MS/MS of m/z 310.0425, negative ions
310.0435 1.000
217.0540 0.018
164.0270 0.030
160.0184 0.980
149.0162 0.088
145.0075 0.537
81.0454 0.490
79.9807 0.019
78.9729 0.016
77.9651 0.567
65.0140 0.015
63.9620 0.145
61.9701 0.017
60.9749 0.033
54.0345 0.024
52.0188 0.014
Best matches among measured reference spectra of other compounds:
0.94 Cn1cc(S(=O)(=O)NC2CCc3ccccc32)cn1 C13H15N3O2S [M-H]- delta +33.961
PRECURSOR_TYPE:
[M-H]-
Predicted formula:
C13H14ClN3O2S
Deduce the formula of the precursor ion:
C13H13ClN3O2S-
MS2 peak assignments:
160.0184 C4H6N3O2S-; 145.0075 C4H5N2O2S-; 81.0454 C4H5N2-; 77.9651 NO2S-; 63.9620 O2S-
SMILES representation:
Cn1cc(S(=O)(=O)NC2CCc3c(Cl)cccc32)cn1
MS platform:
Orbitrap ID-X
Which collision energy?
stepped or merged NCE 20/30/60
